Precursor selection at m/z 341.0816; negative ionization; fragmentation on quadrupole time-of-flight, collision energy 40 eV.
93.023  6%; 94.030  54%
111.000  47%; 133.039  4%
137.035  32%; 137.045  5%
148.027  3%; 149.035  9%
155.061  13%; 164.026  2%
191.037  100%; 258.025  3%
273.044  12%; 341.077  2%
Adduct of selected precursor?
[M-H]-
Composition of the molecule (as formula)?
C17H15ClN4O2
Formula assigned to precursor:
C17H14ClN4O2-
What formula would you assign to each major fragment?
191.037 C10H8ClN2-; 111.000 C6H4Cl-; 94.030 C5H4NO-
DBE:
12
Q: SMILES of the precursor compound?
O=C(NCC(c1ccc(Cl)cc1)n1ccnc1)c1cc[nH]c(=O)c1
